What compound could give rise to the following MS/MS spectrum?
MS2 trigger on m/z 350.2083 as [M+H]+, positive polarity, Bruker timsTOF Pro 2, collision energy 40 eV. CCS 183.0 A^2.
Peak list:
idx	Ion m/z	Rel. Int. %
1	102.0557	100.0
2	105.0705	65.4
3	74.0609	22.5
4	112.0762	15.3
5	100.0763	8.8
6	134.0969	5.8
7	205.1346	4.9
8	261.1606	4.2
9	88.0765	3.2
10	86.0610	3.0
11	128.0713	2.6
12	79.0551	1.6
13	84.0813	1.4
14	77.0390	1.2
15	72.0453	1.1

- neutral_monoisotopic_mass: 349.2002
- For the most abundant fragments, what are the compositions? 261.1606 C15H21N2O2+; 205.1346 C12H17N2O+; 134.0969 C9H12N+; 112.0762 C6H10NO+; 105.0705 C8H9+; 102.0557 C4H8NO2+; 100.0763 C5H10NO+; 74.0609 C3H8NO+
- Which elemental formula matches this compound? C18H27N3O4
- Anyone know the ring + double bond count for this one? 7
- What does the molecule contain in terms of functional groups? carboxylic acid; amide; tertiary amine; benzene ring; morpholine
- Structure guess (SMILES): Cc1cccc(CNC(=O)CN2CCOC(CN(C)CC(=O)O)C2)c1
